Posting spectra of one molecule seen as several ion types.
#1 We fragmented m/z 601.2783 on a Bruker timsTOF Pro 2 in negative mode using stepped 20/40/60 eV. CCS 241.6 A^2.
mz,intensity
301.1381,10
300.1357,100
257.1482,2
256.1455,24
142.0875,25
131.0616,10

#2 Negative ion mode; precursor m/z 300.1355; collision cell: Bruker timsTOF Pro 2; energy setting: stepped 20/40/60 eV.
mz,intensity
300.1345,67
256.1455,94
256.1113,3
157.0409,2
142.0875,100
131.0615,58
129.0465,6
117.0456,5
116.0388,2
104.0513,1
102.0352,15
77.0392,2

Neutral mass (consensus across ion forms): 301.1428 from 601.2783 as [2M-H]-, 301.1428 from 300.1355 as [M-H]-
1. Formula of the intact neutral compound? C16H19N3O3
2. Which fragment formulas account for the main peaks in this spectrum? from the [2M-H]- precursor, 300.1357 C16H18N3O3-; 256.1455 C15H18N3O-; 142.0875 C7H12NO2-; 131.0616 C8H7N2-
3. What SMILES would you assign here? n1(CC(=O)N2CCCC(C(=O)O)C2C)ncc2ccccc21
